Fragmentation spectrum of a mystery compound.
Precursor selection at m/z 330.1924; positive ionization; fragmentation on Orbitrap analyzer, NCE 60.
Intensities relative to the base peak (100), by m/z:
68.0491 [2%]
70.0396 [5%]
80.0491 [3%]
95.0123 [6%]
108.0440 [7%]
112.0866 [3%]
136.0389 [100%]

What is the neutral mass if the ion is [M+H]+? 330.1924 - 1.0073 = 329.1851 Da.
Mass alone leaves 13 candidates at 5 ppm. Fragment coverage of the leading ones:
C17H23N5O2 -0.2 ppm, 100%
C9H25ClFN9O -1.0 ppm, 84%
C12H24ClN9 +2.4 ppm, 95%
C14H24FN5O3 -3.6 ppm, 100%
C16H27NO6 +3.9 ppm, 14%
Result: C17H23N5O2 (-0.2 ppm, RDBE 9). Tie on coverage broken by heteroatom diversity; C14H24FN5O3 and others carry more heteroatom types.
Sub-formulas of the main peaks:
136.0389 C7H6NO2+, loss of C10H18N4
112.0866 C5H10N3+, loss of C12H14N2O2
108.0440 C6H6NO+, loss of C11H18N4O
70.0396 C2H4N3+, loss of C15H20N2O2
Each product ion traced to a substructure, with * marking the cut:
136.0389 *C(=O)c1ccc(OC)nc1
112.0866 *c1nncn1CCC
108.0440 *c1ccc(OC)nc1
70.0396 *c1nncn1*
The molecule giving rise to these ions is CCCn1cnnc1C1CCCCN1C(=O)c1ccc(OC)nc1 (C17H23N5O2).
